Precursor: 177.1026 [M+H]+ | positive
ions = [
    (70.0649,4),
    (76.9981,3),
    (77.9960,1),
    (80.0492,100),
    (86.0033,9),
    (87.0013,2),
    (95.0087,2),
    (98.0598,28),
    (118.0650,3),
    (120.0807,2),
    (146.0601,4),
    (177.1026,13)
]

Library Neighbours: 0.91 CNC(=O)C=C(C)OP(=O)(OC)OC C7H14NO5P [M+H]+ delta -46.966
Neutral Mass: 176.0950
Candidate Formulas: C10H12N2O (+2.0 ppm), C7H13FN2O2 (-4.4 ppm)
Formula: C10H12N2O
Neutral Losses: CH5N (methylamine) to 146.0601
Class: Organoheterocyclic compounds > Pyridines and derivatives > Pyrrolidinylpyridines
Smiles: CN1C(=O)CCC1c1cccnc1
Name: cotinine
Main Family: Solanaceae
Instrument: Orbitrap ID-X
Collision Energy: 45% (normalized)
